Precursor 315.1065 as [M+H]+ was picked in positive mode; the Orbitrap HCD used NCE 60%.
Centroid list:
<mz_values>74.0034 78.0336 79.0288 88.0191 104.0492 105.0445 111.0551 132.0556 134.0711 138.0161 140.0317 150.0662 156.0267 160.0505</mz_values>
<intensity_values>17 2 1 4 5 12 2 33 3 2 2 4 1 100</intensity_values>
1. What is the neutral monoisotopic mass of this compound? 314.0991
2. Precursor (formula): C13H14F3N4O2+
3. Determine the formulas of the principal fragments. 160.0505 C8H6N3O+, 132.0556 C7H6N3+
4. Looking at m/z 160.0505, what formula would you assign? C8H6N3O+
5. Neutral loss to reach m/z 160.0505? C5H8F3NO
6. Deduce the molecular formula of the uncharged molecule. C13H13F3N4O2
7. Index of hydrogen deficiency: 8
8. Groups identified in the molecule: amide, aniline nitrogen, pyridine, morpholine, pyrazole, trifluoromethyl
9. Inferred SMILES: Nc1ccn2ncc(C(=O)N3CCOC(C(F)(F)F)C3)c2c1
